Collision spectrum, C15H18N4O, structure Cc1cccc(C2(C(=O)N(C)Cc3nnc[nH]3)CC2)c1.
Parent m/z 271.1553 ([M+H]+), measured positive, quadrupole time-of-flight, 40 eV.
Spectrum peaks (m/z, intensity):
91.0549, 56 (C7H7+) | 115.0552, 12 (C9H7+) | 116.0630, 28 (C9H8+) | 129.0707, 15 (C10H9+) |
131.0866, 100 (C10H11+)
